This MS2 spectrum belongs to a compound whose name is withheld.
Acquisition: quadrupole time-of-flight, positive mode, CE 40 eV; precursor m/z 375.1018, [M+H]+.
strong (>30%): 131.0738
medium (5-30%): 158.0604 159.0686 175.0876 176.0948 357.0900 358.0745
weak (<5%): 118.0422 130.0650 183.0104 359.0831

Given [M+H]+, one obtains M = 375.1018 - 1.0073 = 374.0945 Da.
145 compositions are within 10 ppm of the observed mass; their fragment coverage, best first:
C11H18N8O3S2 +0.5 ppm, 100%
C19H14N6OS -1.2 ppm, 100%
C13H13F3N6O4 -1.4 ppm, 100%
C16H12F2N6O3 +1.7 ppm, 100%
C18H18N2O5S +2.4 ppm, 100%
Candidates C18H18N2O5S and C11H18N8O3S2 share identical fragment coverage; final call C18H18N2O5S (+2.4 ppm, RDBE 11).
Interpretation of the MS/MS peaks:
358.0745 C18H16NO5S+, loss of ammonia (H3N)
357.0900 C18H17N2O4S+, loss of water (H2O)
176.0948 C10H12N2O+, loss of C8H7O4S
175.0876 C10H11N2O+, loss of C8H8O4S
159.0686 C10H9NO+, loss of C8H10NO4S
158.0604 C10H8NO+, loss of C8H11NO4S
131.0738 C9H9N+, loss of C9H10NO5S
Putative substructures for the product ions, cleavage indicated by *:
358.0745 *C(=O)c1ccc2c(c1)CCCN2S(=O)(=O)c1ccc(C)c(C(=O)O)c1
357.0900 *C(=O)c1cc(S(=O)(=O)N2CCCc3cc(C(N)=O)ccc32)ccc1C
176.0948 *N1CCCc2cc(C(N)=O)ccc21
175.0876 *N1CCCc2cc(C(N)=O)ccc21
Formula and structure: C18H18N2O5S; c12cc(C(N)=O)ccc1N(S(=O)(=O)c1ccc(C)c(C(=O)O)c1)CCC2
